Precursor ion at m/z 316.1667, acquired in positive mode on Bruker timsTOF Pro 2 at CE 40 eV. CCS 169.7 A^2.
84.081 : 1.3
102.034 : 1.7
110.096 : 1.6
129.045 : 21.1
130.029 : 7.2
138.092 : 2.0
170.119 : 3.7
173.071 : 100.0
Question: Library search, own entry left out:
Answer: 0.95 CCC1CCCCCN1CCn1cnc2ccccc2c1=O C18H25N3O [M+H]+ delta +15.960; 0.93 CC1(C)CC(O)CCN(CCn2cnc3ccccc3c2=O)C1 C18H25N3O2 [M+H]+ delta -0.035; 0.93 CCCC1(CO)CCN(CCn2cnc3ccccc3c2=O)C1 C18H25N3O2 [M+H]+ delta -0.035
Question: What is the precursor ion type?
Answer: [M+H]+
Question: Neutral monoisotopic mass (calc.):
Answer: 315.1583
Question: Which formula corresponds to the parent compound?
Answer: C17H21N3O3
Question: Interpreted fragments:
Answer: 173.071 C10H9N2O+; 130.029 C8H4NO+; 129.045 C8H5N2+
Question: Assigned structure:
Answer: COC(=O)C1CCCCN1CCn1cnc2ccccc2c1=O
